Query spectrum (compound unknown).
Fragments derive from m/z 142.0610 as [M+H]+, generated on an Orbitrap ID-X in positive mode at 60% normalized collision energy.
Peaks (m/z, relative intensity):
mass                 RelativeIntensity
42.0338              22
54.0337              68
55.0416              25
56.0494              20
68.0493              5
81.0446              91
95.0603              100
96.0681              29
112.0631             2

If [M+H]+ is correct, the neutral compound is 142.0610 - 1.0073 = 141.0537 Da.
If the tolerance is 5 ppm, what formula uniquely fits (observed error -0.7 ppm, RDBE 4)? C5H7N3O2
Interpreting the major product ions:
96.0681 C5H8N2+, loss of a nitro radical (NO2)
95.0603 C5H7N2+, loss of HNO2
81.0446 C4H5N2+, loss of CH3NO2
We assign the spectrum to dimetridazole, formula C5H7N3O2, SMILES Cc1ncc([N+](=O)[O-])n1C.
